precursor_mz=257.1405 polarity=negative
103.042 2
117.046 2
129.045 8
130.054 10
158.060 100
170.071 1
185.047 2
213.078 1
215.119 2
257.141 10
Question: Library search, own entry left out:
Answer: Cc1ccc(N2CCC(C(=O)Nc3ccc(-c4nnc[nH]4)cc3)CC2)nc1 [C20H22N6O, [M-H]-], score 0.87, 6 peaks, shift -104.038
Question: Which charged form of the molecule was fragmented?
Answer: [M-H]-
Question: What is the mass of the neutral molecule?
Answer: 258.1481
Question: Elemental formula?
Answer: C14H18N4O
Question: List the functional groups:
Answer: amide; benzene ring
Question: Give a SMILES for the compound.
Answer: CCC(CC)C(=O)Nc1ccc(-c2nnc[nH]2)cc1
Question: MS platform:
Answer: Bruker timsTOF Pro 2
Question: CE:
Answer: 40 eV
Question: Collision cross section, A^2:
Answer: 168.2
